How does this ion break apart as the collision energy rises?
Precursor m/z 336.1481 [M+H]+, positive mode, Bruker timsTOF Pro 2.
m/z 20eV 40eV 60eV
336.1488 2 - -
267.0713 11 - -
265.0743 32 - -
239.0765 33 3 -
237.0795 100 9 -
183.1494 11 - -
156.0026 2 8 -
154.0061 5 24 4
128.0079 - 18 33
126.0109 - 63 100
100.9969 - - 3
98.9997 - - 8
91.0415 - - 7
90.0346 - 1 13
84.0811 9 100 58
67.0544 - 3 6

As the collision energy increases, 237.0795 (C12H14ClN2O+) gives way to 126.0109 (C6H5ClN+) as the dominant ion.
Annotated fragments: 265.0743 C13H14ClN2O2+, 237.0795 C12H14ClN2O+, 183.1494 C10H19N2O+, 154.0061 C7H5ClNO+, 126.0109 C6H5ClN+, 90.0346 C6H4N+, 84.0811 C5H10N+
Which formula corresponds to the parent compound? C17H22ClN3O2
Candidate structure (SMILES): O=C(Cc1ccc(Cl)cn1)NC1(C(=O)NCC2CC2)CCCC1
